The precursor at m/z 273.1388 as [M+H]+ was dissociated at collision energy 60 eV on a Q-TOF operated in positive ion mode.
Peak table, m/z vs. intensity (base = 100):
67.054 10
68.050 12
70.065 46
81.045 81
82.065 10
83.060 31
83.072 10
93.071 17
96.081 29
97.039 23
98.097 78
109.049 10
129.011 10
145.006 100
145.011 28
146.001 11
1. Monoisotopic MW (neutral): 272.1307
2. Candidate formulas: C11H17F5N2 (+1.2 ppm), C11H20N4O2S (+3.0 ppm), C14H22FO2P (-9.6 ppm); 17 CHNOPSFCl formulas within 10 ppm
3. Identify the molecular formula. C11H20N4O2S
4. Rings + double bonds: 4
5. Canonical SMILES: C1(CN)C(C)CCCN1S(=O)(=O)c1cnn(C)c1
